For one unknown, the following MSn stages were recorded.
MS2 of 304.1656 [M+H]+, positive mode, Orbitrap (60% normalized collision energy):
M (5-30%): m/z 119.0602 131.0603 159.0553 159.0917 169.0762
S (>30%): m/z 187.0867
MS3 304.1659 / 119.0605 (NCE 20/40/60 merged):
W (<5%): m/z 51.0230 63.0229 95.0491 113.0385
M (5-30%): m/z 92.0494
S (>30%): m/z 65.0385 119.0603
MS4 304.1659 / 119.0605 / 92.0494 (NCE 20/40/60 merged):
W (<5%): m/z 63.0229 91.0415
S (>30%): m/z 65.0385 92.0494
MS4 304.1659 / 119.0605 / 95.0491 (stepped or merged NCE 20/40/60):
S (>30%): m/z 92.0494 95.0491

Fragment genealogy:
C16H22N3O3+, minus C9H15NO3 gives C7H7N2+, minus CHN gives C6H6N+
Based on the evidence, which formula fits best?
C16H21N3O3
Assigned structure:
CCCn1c(=O)c(CCCOC(=O)NC)nc2ccccc21
Exam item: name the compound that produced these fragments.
Bamaquimast
